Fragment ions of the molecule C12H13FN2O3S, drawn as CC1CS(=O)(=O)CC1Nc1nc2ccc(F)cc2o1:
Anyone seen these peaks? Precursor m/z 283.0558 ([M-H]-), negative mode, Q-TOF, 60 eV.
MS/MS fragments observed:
63.962 8 "O2S-"
78.985 11 "CH3O2S-"
102.022 3
116.014 6 "C7H2NO-"
122.028 5 "C3H8NO2S-"
123.012 2
130.017 13 "C7H2N2O-"
136.020 32 "C7H3FNO-"
150.026 100
177.046 5 "C9H6FN2O-"
Collision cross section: 172.2
